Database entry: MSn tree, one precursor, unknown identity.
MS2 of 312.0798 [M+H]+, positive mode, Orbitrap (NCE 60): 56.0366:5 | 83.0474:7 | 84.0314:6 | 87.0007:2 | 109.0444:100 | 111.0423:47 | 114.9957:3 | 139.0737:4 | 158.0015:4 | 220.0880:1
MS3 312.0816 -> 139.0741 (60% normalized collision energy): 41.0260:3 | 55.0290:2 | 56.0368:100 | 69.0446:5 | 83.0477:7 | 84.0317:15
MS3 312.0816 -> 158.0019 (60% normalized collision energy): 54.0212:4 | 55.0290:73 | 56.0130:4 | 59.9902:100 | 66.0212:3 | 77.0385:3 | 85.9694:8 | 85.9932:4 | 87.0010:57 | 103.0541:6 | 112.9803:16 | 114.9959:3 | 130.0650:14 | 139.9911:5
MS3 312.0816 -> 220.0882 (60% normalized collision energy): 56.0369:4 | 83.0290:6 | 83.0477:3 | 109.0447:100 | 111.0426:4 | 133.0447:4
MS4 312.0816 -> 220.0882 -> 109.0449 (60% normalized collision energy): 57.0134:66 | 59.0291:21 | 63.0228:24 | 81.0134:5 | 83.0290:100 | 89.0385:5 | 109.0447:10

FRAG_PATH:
C13H15FN3O3S+ -(C7H6FO2S)-> C6H9N3O+
C13H15FN3O3S+ -(C9H11FO)-> C4H4N3O2S+
Formula: C13H14FN3O3S
Smiles: CCOc1ncc(NS(=O)(=O)Cc2ccccc2F)cn1
